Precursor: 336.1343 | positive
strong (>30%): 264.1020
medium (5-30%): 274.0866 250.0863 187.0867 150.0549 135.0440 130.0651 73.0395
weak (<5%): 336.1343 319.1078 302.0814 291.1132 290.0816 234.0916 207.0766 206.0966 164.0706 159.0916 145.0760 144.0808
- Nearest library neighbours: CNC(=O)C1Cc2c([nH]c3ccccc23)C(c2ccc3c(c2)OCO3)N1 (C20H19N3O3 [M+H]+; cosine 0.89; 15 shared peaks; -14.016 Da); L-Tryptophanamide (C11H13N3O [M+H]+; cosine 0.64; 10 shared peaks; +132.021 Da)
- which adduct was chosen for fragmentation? [M+H]+
- Formula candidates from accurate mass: C19H17N3O3 (+0.1 ppm), C9H23FN3O7P (+3.8 ppm), C14H17F4N3O2 (+4.0 ppm); 28 CHNOPSFCl formulas within 5 ppm
- Provide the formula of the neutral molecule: C19H17N3O3
- Formula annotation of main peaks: 274.0866 C18H12NO2+, 264.1020 C17H14NO2+, 250.0863 C16H12NO2+, 187.0867 C11H11N2O+, 150.0549 C8H8NO2+, 135.0440 C8H7O2+, 130.0651 C9H8N+, 73.0395 C2H5N2O+
- Structure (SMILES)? NC(=O)C1Cc2c([nH]c3ccccc23)C(c2ccc3c(c2)OCO3)N1
- Instrument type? Orbitrap ID-X
- Collision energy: NCE 30%
